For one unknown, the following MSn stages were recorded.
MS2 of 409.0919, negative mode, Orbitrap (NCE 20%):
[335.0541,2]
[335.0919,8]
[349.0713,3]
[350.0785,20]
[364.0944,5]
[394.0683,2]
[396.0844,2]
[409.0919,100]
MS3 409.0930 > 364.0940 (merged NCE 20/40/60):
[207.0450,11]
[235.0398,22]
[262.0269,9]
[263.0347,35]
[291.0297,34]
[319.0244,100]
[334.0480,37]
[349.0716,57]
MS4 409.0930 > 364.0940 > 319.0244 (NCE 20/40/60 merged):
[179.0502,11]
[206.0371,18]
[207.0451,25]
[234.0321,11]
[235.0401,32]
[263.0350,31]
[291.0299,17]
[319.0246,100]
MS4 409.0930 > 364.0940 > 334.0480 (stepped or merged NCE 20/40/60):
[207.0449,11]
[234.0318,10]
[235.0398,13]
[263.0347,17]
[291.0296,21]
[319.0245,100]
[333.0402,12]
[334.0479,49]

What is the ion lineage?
C22H17O8- -(CHO2)-> C21H16O6- -(C3H9)-> C18H7O6-
C22H17O8- -(CHO2)-> C21H16O6- -(C2H6)-> C19H10O6-
What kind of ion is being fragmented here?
[M-H]-
Formula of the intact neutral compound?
C22H18O8
Chemical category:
Lignans, neolignans and related compounds / Arylnaphthalene lignans
Assign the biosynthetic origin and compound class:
Shikimates and Phenylpropanoids / Lignans
Assigned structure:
COc1cc(-c2c3c(c(O)c4cc5c(cc24)OCO5)COC3=O)cc(OC)c1OC
Common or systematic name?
Dehydropodophyllotoxin
Detected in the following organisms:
Hernandia ovigera, Hernandia guianensis, among others
